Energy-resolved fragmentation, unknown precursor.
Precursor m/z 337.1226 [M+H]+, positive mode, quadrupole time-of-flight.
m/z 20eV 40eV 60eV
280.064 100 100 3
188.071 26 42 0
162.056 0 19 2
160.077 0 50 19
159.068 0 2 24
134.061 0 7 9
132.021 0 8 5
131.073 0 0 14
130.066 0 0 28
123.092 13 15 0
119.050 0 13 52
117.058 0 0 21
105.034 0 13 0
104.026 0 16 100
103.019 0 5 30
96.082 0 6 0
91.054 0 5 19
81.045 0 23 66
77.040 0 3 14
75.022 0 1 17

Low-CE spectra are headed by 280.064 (C13H14NO4S+); high-CE spectra are headed by 104.026 (C7H4O+).
Fragments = 280.064 C13H14NO4S+, 188.071 C11H10NO2+, 162.056 C9H8NO2+, 160.077 C10H10NO+, 159.068 C10H9NO+, 131.073 C9H9N+, 130.066 C9H8N+, 119.050 C8H7O+
Formula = C16H20N2O4S
Smiles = CN(C(=O)c1ccc(C(=O)NC2CC2)cc1)C1CCS(=O)(=O)C1
